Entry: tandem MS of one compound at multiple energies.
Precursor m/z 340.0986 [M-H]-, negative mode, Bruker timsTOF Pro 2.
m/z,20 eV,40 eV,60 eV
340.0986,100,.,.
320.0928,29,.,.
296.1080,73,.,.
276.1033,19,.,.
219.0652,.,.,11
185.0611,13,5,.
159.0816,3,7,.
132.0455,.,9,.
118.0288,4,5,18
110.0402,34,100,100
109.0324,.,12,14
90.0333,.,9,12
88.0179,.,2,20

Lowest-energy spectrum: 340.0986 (C19H15FNO4-) on top. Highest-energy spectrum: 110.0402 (C6H5FN-) on top.
1. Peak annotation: 320.0928 C19H14NO4-; 296.1080 C18H15FNO2-; 276.1033 C18H14NO2-; 185.0611 C12H9O2-; 118.0288 C7H4NO-; 110.0402 C6H5FN-; 90.0333 C6H4N-; 88.0179 C6H2N-
2. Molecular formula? C19H16FNO4
3. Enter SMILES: O=C(O)c1ccc(F)c(NC(=O)C2CC23CCOc2ccccc23)c1
